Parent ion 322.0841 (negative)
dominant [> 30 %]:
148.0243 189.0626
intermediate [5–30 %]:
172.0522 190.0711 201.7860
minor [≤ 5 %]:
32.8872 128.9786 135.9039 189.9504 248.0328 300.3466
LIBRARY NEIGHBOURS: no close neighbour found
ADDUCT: [M-H]-
NEUTRAL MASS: 323.0915
FORMULA: C12H16F3N3O2S
FRAGMENTS: 189.0626 C8H8F3N2-
SMILES: O=S(=O)(NCC1CCc2nc(C(F)(F)F)cn2C1)C1CC1
INSTRUMENT: Bruker timsTOF Pro 2
COLLISION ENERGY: 40 eV
CCS: 181.0
